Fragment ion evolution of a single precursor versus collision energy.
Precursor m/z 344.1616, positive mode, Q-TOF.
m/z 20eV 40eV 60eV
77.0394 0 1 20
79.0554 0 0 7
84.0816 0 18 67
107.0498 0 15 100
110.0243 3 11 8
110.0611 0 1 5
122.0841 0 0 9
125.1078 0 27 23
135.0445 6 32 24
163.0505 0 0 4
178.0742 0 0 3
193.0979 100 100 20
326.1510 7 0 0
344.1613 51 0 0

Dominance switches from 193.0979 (C10H13N2O2+) to 107.0498 (C7H7O+) across the collision energy range.
Adduct	[M+H]+
Formula	C18H21N3O4
Smiles	Cc1nc(C(C)(C)C)[nH]c(=O)c1C(=O)NCc1ccc(C(=O)O)cc1
Name	4-{[(2-tert-butyl-4-methyl-6-oxo-1,6-dihydropyrimidin-5-yl)formamido]methyl}benzoic acid
